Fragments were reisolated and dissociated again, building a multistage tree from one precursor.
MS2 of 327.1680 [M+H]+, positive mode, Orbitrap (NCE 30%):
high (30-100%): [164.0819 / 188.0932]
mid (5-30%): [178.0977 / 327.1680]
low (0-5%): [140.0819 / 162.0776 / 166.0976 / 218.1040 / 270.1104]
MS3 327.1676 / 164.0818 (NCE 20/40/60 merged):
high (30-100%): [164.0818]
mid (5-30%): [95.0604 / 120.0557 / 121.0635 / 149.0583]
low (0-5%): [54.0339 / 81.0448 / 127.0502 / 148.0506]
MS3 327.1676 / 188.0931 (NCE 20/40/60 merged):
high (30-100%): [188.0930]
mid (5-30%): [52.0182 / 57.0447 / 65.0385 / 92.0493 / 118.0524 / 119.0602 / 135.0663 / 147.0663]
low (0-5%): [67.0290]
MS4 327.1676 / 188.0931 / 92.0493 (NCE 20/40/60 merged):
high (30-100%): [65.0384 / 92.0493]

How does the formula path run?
C15H19N8O+, minus C7H9N5 gives C8H10N3O+
C15H19N8O+, minus C6H9N3O gives C9H10N5+
{"formula": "C15H18N8O", "smiles": "Cc1nnc2ccc(N3CC(N(C)c4nccn(C)c4=O)C3)nn12"}
